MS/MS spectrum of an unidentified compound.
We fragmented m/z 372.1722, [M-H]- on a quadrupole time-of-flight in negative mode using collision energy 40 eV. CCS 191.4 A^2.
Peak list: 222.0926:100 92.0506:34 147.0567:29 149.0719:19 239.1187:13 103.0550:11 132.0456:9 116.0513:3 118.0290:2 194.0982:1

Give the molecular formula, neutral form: C23H23N3O2. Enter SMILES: O=C(CCc1ccccn1)NC(Cc1ccccc1)C(=O)Nc1ccccc1.
